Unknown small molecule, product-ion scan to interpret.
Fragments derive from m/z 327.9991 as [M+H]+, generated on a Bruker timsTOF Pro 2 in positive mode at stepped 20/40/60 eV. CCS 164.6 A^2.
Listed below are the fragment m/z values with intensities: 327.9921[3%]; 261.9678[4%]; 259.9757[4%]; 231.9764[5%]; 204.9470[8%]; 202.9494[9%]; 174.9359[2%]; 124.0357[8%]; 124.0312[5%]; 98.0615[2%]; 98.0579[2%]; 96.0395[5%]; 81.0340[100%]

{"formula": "C13H11BrFNO3", "groups": "amide; benzene ring; furan; aryl fluoride; aryl bromide", "smiles": "c1(Br)ccc(OCC(=O)NCc2ccco2)c(F)c1"}
